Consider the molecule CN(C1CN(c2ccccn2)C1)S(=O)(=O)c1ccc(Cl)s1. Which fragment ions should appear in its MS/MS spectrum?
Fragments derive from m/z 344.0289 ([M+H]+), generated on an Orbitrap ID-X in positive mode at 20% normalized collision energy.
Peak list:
| M/Z | int |
| ---: | ---: |
| 107.0599 | 20 |
| 119.0599 | 2 |
| 120.0677 | 6 |
| 133.0756 | 8 |
| 163.1099 | 5 |
| 344.0284 | 100 |
